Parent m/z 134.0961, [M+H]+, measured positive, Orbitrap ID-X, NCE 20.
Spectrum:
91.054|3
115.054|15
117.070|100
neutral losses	H3N (ammonia) to 117.070
diagnostic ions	91.054 = benzyl/tropylium
formula	C9H11N
rdbe	5
class	Organic nitrogen compounds > Organonitrogen compounds > Amines
groups	primary amine; benzene ring
smiles	NC1CC1c1ccccc1
